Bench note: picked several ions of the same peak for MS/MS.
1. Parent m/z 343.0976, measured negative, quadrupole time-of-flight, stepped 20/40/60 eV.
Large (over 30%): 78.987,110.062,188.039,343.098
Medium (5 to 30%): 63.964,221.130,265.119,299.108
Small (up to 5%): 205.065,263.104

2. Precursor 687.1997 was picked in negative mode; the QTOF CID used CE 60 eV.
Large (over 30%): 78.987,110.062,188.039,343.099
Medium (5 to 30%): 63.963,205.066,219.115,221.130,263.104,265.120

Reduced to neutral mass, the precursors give 344.1049 from 343.0976 as [M-H]-; 344.1035 from 687.1997 as [2M-H]-.
formula	C14H20N2O6S
fragments	from the [2M-H]- precursor, 265.120 C13H17N2O4-; 221.130 C12H17N2O2-; 188.039 C7H10NO3S-; 110.062 C6H8NO-; 78.987 CH3O2S-
smiles	Cc1oc(CNC(=O)C2CCCCN2S(C)(=O)=O)cc1C(=O)O
